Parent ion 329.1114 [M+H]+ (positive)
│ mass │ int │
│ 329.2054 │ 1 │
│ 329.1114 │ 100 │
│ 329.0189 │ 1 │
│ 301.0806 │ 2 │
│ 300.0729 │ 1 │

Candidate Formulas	C18H17FN2OS (-1.3 ppm), C12H17ClN6O3 (-2.9 ppm), C15H18F2N2O2S (-4.8 ppm); 37 CHNOPSFCl formulas within 5 ppm
Formula	C18H17FN2OS
Groups	methoxy, benzene ring, thiazole, aryl fluoride
Smiles	CCn1c(-c2ccc(OC)c(F)c2)csc1=Nc1ccccc1
Instrument	Orbitrap ID-X
Collision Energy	20% (normalized)
